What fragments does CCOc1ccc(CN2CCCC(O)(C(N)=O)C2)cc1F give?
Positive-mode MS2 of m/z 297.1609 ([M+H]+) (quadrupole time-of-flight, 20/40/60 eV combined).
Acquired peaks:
**big peaks, > 30 %** 125.0403,153.0718
**mid-size peaks, 5–30 %** 77.0393,105.0340,297.1617
CCS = 173.0
